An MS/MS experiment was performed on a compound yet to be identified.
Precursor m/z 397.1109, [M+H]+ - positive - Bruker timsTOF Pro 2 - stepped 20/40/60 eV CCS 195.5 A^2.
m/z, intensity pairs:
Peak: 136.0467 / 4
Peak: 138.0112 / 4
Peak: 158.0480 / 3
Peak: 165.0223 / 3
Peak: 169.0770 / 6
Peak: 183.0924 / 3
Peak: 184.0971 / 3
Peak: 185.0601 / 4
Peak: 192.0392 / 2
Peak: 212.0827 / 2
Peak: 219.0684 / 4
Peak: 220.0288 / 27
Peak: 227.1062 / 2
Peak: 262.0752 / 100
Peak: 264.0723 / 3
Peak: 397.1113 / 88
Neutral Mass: 396.1023
Precursor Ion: C17H22ClN4O3S+
Fragments: 262.0752 C13H13ClN3O+, 220.0288 C10H7ClN3O+, 219.0684 C12H12ClN2+
Formula: C17H21ClN4O3S
Rdbe: 9
Groups: sulfone, urea, benzene ring, pyrazole, aryl chloride
Smiles: C1CS(=O)(=O)CCN1C(=O)Nc1cnn(-c2ccccc2Cl)c1C(C)C
